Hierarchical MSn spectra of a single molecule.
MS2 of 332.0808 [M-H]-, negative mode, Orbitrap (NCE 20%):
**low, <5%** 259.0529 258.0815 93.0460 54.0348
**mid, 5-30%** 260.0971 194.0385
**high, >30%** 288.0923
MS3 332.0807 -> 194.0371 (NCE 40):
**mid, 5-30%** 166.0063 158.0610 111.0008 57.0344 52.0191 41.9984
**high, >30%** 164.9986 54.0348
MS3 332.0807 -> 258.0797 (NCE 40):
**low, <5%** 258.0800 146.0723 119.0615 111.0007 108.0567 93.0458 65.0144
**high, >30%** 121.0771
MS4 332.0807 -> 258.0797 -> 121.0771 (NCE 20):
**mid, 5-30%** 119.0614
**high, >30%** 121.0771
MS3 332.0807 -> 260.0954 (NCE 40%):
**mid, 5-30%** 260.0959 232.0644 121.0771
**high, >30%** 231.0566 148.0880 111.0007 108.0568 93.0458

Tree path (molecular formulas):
C16H15ClN3O3- -(C6H6N2O2)-> C10H9ClNO-
C16H15ClN3O3- -(C2H2O3)-> C14H13ClN3-
C16H15ClN3O3- -(C2O3)-> C14H15ClN3-
{"formula": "C16H16ClN3O3", "smiles": "CCC(NC(=O)c1ccnc(C)n1)(C(=O)O)c1ccc(Cl)cc1"}
